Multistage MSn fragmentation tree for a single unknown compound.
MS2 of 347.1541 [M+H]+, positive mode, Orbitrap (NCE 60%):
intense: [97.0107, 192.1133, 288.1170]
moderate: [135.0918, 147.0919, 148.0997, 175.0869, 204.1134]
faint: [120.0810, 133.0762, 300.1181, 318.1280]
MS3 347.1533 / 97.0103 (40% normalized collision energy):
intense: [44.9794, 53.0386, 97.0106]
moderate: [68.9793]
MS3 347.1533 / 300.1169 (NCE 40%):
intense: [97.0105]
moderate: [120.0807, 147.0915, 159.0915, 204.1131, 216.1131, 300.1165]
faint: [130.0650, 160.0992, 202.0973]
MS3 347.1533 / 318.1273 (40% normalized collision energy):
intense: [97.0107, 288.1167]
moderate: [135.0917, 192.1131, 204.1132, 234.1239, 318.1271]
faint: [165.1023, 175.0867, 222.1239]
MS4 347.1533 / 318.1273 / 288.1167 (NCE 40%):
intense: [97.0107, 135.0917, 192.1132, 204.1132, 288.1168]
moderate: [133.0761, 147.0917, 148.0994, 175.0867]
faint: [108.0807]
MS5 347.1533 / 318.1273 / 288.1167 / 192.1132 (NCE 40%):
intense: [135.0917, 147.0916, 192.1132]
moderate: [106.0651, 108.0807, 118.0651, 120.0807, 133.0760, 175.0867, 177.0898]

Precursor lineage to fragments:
C17H23N4O2S+, minus C12H18N4O2 gives C5H5S+
C17H23N4O2S+, minus CH5NO gives C16H18N3OS+
C17H23N4O2S+, minus CH3N gives C16H20N3O2S+, minus CH2O gives C15H18N3OS+, minus C5H4S gives C10H14N3O+
FORMULA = C17H22N4O2S
SMILES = O=C(CN1CCc2[nH]cnc2C12CCOCC2)NCc1cccs1
